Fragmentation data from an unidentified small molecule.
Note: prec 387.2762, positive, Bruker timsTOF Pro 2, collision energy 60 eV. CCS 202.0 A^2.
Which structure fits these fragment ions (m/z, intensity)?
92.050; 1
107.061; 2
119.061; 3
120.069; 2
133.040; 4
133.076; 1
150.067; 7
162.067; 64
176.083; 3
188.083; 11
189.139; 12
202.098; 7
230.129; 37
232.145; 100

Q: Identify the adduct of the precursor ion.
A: [M+H]+
Q: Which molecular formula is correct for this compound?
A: C22H34N4O2
Q: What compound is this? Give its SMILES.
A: CC1CCN(c2ccc(CNC(=O)N3CCOCC4(CCCC4)C3)cn2)CC1
